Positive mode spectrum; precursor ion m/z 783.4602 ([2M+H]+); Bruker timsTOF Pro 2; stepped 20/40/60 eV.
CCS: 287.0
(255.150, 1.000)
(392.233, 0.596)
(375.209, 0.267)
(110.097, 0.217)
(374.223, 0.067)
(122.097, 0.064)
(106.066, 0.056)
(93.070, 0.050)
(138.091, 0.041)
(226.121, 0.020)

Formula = C24H29N3O2
Fragments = 392.233 C24H30N3O2+; 375.209 C24H27N2O2+; 255.150 C16H19N2O+
Smiles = CCN(C(=O)Cc1ccc(NC(=O)C2(N)CC3(CCC3)C2)cc1)c1ccccc1
Name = 2-amino-N-(4-{[ethyl(phenyl)carbamoyl]methyl}phenyl)spiro[3.3]heptane-2-carboxamide
